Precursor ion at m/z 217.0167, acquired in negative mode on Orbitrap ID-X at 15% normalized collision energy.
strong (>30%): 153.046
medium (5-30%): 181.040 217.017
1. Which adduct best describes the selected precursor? [M-H]-
2. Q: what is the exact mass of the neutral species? 218.0247
3. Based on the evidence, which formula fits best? C11H7ClN2O
4. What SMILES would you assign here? c1ccc2[nH]cc(-c3ocnc3Cl)c2c1
5. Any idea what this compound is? Streptochlorin
6. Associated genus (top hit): Actinoalloteichus
